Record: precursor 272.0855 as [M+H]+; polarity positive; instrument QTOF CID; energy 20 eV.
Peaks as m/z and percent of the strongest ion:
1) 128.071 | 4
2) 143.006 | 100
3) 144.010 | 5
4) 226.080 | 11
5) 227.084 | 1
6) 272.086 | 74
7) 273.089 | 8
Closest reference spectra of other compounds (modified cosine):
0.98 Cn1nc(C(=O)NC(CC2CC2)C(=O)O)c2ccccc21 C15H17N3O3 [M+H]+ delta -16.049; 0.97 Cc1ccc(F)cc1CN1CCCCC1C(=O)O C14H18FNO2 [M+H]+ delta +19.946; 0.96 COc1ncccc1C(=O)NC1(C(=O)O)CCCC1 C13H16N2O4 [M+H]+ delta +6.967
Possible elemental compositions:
C6H15ClFN7S (0.0 ppm), C14H13N3OS (+1.1 ppm), C13H15ClFNO2 (+2.5 ppm), C6H12ClF2N7O (+8.2 ppm), C6H9F4N7O (-8.3 ppm); 29 CHNOPSFCl formulas within 10 ppm
Empirical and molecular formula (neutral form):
C13H15ClFNO2
What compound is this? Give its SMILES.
O=C(O)C1CCCCN1Cc1ccc(Cl)cc1F
